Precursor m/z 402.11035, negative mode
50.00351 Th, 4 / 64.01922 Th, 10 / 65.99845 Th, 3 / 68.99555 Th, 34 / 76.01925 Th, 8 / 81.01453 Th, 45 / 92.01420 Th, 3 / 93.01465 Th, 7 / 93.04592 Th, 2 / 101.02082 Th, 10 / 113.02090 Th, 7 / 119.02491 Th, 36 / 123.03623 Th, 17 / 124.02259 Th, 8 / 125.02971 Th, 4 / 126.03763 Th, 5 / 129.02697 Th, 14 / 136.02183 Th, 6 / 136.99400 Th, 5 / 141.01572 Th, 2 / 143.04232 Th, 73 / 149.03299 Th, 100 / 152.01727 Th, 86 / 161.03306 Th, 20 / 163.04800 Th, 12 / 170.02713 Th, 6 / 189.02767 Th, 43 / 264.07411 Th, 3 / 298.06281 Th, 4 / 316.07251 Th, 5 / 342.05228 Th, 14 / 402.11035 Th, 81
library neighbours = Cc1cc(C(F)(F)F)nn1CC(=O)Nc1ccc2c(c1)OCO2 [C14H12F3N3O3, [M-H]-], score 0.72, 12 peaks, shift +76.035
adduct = [M-H]-
formula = C17H20F3N3O3S
precursor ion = C17H19F3N3O3S-
smiles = FC(F)(F)c1cc(C)n(CC(=O)Nc2sc(C)c(C)c2C(=O)OC(C)C)n1
instrument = Orbitrap ID-X, MSn scans merged into one pseudo-MS2
collision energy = NCE 20/40/45/60 merged
